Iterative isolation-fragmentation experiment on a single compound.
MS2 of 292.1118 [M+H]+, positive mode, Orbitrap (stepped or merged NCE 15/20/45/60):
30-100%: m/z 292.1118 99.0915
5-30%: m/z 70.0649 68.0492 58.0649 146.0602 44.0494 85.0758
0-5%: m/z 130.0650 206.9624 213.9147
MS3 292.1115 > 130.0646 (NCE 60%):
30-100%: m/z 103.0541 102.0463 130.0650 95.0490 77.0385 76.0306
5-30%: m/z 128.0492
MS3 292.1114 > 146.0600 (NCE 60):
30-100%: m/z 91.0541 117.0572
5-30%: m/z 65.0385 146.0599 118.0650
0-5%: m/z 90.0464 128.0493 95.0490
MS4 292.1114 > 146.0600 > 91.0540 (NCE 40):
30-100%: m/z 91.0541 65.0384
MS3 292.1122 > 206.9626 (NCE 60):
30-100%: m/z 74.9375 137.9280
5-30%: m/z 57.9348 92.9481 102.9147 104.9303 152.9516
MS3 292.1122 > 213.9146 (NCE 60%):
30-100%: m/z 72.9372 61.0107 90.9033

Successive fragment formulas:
C14H18N3O2S+ -(C5H10N2O2S)-> C9H8N+
Which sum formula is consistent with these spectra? C14H17N3O2S. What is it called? Fasudil. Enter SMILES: O=S(=O)(c1cccc2cnccc12)N1CCCNCC1.
